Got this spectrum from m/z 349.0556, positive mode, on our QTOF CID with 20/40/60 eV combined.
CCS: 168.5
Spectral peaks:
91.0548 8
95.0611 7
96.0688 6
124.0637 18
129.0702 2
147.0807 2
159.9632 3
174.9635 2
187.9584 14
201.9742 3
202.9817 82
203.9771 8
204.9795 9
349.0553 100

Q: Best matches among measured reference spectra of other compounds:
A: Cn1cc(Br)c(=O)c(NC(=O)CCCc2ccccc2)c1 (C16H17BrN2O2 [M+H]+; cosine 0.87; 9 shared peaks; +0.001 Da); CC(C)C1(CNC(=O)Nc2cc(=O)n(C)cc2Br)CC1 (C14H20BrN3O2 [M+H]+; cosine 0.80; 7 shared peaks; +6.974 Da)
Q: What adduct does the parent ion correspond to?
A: [M+H]+
Q: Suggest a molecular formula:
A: C16H17BrN2O2
Q: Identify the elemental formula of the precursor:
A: C16H18BrN2O2+
Q: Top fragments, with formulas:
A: 202.9817 C6H8BrN2O+; 187.9584 C5H5BrN2O+; 124.0637 C6H8N2O+; 95.0611 C5H7N2+; 91.0548 C7H7+
Q: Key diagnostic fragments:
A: 91.0548 = benzyl/tropylium
Q: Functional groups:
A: amide; benzene ring; pyridine; aryl bromide
Q: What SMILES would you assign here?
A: Brc1cc(NC(=O)CCCc2ccccc2)cn(C)c1=O
Q: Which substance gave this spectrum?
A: N-(5-bromo-1-methyl-6-oxo-1,6-dihydropyridin-3-yl)-4-phenylbutanamide
